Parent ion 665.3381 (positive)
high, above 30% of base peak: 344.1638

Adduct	[2M+Na]+
Neutral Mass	321.1740
Formula	C18H24FNO3
Precursor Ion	C36H48F2N2NaO6+
Rdbe	7
Instrument	Bruker timsTOF Pro 2
Collision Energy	60 eV
Ccs	270.8
